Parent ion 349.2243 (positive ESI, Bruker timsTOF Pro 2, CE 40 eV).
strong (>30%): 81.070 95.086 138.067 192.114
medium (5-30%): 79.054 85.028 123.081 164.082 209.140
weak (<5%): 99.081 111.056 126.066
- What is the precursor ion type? [M+H]+
- What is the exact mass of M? 348.2161
- State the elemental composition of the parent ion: C18H29N4O3+
- Write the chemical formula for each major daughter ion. 192.114 C10H14N3O+, 138.067 C6H8N3O+, 81.070 C6H9+
- Deduce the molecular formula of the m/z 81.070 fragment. C6H9+
- Neutral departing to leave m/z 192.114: C8H15NO2
- What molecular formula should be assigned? C18H28N4O3
- Unsaturation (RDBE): 7
- Anyone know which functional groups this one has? amide; aniline nitrogen; piperidine
- Output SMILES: CC1CCC(CCC(=O)NC2CCN(c3nccn(C)c3=O)CC2)O1
- What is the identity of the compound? N-[1-(4-methyl-3-oxo-3,4-dihydropyrazin-2-yl)piperidin-4-yl]-3-(5-methyloxolan-2-yl)propanamide
